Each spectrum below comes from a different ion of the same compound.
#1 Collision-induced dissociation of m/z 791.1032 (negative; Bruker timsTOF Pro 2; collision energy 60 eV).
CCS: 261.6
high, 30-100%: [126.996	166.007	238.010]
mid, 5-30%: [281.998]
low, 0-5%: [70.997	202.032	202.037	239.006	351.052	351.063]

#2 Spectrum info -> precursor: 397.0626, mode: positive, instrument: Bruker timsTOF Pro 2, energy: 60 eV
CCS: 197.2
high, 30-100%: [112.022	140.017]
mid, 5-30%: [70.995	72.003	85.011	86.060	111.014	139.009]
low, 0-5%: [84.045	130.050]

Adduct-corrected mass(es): 396.0552 from 791.1032 as [2M-H]-; 396.0553 from 397.0626 as [M+H]+.
1. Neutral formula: C17H17ClN2O5S
2. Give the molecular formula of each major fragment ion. from the [2M-H]- precursor, 238.010 C11H9ClNOS-; 126.996 C6H4ClO-
3. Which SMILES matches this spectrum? c1(Cl)ccc(OCc2nc(C)c(C(=O)N3CCOCC3C(=O)O)s2)cc1
